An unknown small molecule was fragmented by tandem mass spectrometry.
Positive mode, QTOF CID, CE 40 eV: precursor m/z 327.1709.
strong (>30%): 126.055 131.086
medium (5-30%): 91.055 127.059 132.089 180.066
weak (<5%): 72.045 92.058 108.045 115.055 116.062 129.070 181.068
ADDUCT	[M+H]+
NEUTRAL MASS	326.1630
FORMULA	C19H22N2O3
GROUPS	amide; phenol; benzene ring; pyridine
SMILES	Cc1cc(O)cc(=O)n1CCC(=O)NC1c2ccccc2CC1C
